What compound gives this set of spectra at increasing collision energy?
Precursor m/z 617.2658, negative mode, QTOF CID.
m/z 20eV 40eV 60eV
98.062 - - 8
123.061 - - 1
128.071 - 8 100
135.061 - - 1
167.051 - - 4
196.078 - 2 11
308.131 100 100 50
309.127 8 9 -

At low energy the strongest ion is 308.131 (C16H19FNO4-), but at high energy 128.071 (C6H10NO2-) outgrows it.
{"adduct": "[2M-H]-", "formula": "C16H20FNO4", "smiles": "O=C(O)C(CNC(=O)C1CCCOC1)Cc1cccc(F)c1"}
